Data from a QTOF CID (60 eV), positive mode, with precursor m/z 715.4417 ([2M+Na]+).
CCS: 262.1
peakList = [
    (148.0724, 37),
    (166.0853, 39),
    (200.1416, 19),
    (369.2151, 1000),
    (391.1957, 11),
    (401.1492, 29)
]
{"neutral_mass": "346.2256", "formula": "C20H30N2O3", "fragments": "369.2151 C20H30N2NaO3+; 166.0853 C9H12NO2+", "smiles": "CC(C)C(CNC(=O)N1CCC(C(=O)O)C(C)C1)Cc1ccccc1"}
